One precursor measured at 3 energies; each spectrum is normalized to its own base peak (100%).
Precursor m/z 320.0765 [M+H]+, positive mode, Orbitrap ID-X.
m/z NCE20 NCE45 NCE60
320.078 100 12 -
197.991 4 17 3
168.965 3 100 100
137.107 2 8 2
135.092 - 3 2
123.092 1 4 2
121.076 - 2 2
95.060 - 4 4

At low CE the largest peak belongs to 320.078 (C15H19BrN3+); by high CE, 168.965 (C7H6Br+) is largest.
1. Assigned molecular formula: C15H18BrN3
2. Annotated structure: Cc1cnn(CC2CN(Cc3cccc(Br)c3)C2)c1
3. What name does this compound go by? 1-({1-[(3-bromophenyl)methyl]azetidin-3-yl}methyl)-4-methyl-1H-pyrazole
